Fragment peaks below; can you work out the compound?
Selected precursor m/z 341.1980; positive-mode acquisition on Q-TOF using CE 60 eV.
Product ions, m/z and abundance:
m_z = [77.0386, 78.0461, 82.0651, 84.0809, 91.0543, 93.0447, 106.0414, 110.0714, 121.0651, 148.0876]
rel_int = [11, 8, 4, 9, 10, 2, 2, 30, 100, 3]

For [M+H]+ the neutral molecule weighs 341.1980 - 1.0073 = 340.1907.
A 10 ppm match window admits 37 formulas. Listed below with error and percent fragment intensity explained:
C12H24N10S +0.3 ppm, 100%
C19H24N4O2 +2.3 ppm, 100%
C14H25ClN8 +4.9 ppm, 100%
C14H22F2N8 -8.3 ppm, 100%
C17H23F3N4 +9.5 ppm, 100%
No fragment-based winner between C19H24N4O2 and C12H24N10S; C19H24N4O2 is assigned (+2.3 ppm, RDBE 10).
Proposed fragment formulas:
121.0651 C8H9O+, loss of C11H16N4O; methoxybenzyl
110.0714 C5H8N3+, loss of C14H17NO2
91.0543 C7H7+, loss of C12H18N4O2; benzyl/tropylium
84.0809 C5H10N+, loss of C14H15N3O2; tetrahydropyridinium (piperidine type)
82.0651 C5H8N+, loss of C14H17N3O2
78.0461 C6H6+, loss of C13H19N4O2
77.0386 C6H5+, loss of C13H20N4O2; phenyl
Substructure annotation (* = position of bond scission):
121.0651 *Cc1ccc(OC)cc1
110.0714 *Nc1ccc(C)nn1
91.0543 *Cc1ccc(*)cc1
84.0809 *C1CCN(*)CC1
Best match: COc1ccc(CC(=O)N2CCC(Nc3ccc(C)nn3)CC2)cc1 [C19H24N4O2]
